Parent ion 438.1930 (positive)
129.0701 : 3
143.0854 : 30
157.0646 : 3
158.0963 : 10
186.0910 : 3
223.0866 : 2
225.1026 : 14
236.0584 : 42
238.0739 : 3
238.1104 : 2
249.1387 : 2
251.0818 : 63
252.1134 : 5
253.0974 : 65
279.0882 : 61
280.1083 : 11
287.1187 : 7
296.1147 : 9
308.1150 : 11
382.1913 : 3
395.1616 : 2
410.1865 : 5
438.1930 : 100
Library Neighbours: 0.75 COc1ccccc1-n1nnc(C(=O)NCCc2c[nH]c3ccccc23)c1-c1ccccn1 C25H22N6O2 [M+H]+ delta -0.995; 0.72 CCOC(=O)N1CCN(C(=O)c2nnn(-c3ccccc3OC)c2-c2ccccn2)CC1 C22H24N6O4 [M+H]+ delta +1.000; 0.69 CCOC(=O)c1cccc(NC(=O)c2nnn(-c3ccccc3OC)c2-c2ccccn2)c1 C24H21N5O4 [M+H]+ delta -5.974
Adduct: [M+H]+
Formula: C26H23N5O2
Fragments: 308.1150 C16H14N5O2+; 296.1147 C15H14N5O2+; 279.0882 C15H11N4O2+; 186.0910 C12H12NO+; 158.0963 C11H12N+; 157.0646 C11H9O+; 143.0854 C11H11+; 129.0701 C10H9+
Rdbe: 18
Smiles: COc1ccccc1-n1nnc(C(=O)N2CC=C(c3ccccc3)CC2)c1-c1ccccn1
Instrument: Orbitrap ID-X
Collision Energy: 20% (normalized)
